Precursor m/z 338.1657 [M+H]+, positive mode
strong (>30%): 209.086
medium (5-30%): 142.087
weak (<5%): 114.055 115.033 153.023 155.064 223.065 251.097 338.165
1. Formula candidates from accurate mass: C12H21F6N3O (-1.4 ppm), C15H23N5O2S (+3.5 ppm), C10H24ClN9S (+6.0 ppm); 36 CHNOPSFCl formulas within 10 ppm
2. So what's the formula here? C15H23N5O2S
3. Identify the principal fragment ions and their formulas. 209.086 C9H13N4S+, 153.023 C5H5N4S+, 142.087 C7H12NO2+
4. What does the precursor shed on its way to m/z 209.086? C6H11NO2
5. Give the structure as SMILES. CC(C)(C)c1cn2nc(NCCC(=O)N3CCOCC3)sc2n1
6. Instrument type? Bruker timsTOF Pro 2
7. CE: 40 eV
8. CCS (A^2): 191.7
